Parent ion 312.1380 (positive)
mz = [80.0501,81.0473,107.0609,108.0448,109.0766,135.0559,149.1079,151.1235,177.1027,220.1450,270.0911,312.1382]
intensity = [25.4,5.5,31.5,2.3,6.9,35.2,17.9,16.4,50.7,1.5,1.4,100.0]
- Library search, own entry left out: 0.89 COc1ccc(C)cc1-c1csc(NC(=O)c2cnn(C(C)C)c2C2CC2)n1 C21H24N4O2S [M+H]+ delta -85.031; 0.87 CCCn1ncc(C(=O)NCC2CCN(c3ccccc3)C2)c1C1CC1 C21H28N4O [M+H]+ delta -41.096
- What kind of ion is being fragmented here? [M+H]+
- Formula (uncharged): C14H21N3O3S
- Which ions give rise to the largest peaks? 177.1027 C10H13N2O+, 149.1079 C9H13N2+, 135.0559 C7H7N2O+, 107.0609 C6H7N2+, 80.0501 C5H6N+
- Which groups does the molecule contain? amide, sulfone, pyrazole
- Proposed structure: CCCn1ncc(C(=O)NC2CCS(=O)(=O)C2)c1C1CC1
- Name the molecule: 5-cyclopropyl-N-(1,1-dioxo-1lambda6-thiolan-3-yl)-1-propyl-1H-pyrazole-4-carboxamide
- MS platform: Bruker timsTOF Pro 2
- CE: 20/40/60 eV combined
- Collision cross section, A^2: 176.1
